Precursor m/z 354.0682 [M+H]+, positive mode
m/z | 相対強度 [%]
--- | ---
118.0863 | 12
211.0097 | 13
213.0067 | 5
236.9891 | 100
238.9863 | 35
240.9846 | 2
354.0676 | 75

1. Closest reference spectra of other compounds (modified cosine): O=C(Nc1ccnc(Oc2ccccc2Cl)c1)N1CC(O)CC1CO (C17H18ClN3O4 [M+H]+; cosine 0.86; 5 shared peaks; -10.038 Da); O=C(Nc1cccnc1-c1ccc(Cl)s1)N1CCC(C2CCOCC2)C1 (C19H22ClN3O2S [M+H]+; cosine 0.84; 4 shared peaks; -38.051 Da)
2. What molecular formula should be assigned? C15H16ClN3O3S
3. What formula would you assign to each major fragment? 236.9891 C10H6ClN2OS+; 211.0097 C9H8ClN2S+; 118.0863 C5H12NO2+
4. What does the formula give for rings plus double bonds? 9
5. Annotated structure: O=C(Nc1cccnc1-c1ccc(Cl)s1)NC1(CO)CCOC1
6. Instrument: Bruker timsTOF Pro 2
7. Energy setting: 20 eV
8. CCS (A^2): 178.4
